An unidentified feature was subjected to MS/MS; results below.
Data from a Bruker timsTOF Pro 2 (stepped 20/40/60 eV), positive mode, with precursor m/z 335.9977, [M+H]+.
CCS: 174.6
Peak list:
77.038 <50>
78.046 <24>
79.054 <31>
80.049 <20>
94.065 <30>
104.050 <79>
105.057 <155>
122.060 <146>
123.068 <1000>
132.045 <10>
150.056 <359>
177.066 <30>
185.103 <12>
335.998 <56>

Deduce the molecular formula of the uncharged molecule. C13H10BrN3O3. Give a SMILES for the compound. CCc1cc(-c2nc(-c3ccc(Br)o3)no2)cc(=O)[nH]1.
